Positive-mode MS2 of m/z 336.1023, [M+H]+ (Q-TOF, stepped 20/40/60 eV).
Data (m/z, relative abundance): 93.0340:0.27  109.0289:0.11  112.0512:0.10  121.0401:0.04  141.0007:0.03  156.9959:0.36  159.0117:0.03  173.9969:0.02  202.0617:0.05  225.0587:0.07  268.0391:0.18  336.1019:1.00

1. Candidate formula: C15H17N3O4S
2. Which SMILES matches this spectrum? O=S(=O)(Nc1ccc(O)nn1)c1ccc(OC2CCCC2)cc1
